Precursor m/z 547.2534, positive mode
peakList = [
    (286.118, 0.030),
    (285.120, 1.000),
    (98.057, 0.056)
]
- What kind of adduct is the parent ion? [2M+Na]+
- Neutral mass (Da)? 262.1317
- Formula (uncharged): C14H18N2O3
- Predicted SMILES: CC(CO)NC(=O)NC(C)c1cc2ccccc2o1
- Instrument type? Bruker timsTOF Pro 2
- CE: 40 eV
- Collision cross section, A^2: 221.2
